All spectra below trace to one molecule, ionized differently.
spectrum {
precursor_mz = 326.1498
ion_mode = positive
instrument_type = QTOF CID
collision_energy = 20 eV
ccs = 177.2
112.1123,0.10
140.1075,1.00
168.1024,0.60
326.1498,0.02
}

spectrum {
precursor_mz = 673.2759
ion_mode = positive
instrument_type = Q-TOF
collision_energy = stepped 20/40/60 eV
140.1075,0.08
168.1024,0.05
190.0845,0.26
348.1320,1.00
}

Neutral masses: 325.1425 from 326.1498 as [M+H]+, 325.1433 from 673.2759 as [2M+Na]+.
Question: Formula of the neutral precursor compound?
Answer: C18H19N3O3
Question: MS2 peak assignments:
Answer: from the [2M+Na]+ precursor, 348.1320 C18H19N3NaO3+; 140.1075 C8H14NO+
Question: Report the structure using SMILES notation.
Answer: O=C1CCCCCCN1Cc1nc(-c2cc3ccccc3o2)no1
